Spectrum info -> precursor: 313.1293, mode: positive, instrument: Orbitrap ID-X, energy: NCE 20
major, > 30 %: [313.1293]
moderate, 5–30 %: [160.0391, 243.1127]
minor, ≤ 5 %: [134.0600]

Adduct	[M+H]+
Neutral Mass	312.1222
Formula	C16H16N4O3
Groups	amide; pyridine; piperidine; furan
Smiles	Cc1ccc2oc(C(=O)N3CCCCC3c3ncon3)cc2n1
